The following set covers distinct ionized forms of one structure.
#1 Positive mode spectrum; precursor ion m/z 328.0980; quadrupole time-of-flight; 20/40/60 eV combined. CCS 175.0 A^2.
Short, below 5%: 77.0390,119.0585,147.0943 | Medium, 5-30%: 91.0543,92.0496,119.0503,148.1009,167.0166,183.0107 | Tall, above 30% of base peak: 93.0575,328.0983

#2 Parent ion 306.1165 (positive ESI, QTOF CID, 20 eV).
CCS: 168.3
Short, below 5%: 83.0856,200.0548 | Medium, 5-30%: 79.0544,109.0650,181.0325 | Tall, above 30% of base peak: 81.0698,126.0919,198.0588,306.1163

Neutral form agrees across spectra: 305.1088 from 328.0980 as [M+Na]+, 305.1092 from 306.1165 as [M+H]+.
1. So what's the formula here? C16H19NO3S
2. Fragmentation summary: from the [M+H]+ precursor, 198.0588 C9H12NO2S+, 181.0325 C9H9O2S+, 126.0919 C7H12NO+, 109.0650 C7H9O+, 81.0698 C6H9+
3. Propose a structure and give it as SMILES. O=C(NC1CCS(=O)(=O)c2ccccc21)C1CC=CCC1
4. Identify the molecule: N-(1,1-dioxo-3,4-dihydro-2H-1lambda6-benzothiopyran-4-yl)cyclohex-3-ene-1-carboxamide
